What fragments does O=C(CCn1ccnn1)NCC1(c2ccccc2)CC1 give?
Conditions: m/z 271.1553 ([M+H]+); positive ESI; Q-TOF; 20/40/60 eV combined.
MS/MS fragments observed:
strong [30-100%] at m/z 91.055 [C7H7+], 103.055 [C8H7+], 131.086 [C10H11+], 202.123 [C13H16NO+], 271.156 [C15H19N4O+].
medium [5-30%] at m/z 72.046 [C3H6NO+], 77.040 [C6H5+], 115.055 [C9H7+], 116.063 [C9H8+], 129.071 [C10H9+].
weak [0-5%] at m/z 128.063 [C10H8+], 141.078 [C5H9N4O+].
Collision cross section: 160.9
